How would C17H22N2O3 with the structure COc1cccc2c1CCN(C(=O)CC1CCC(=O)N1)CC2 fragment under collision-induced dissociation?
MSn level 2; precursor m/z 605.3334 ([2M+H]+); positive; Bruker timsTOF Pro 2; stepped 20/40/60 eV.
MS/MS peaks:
- DOMINANT (over 30%): 303.171
- INTERMEDIATE (5 to 30%): 178.123; 220.134
CCS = 234.8
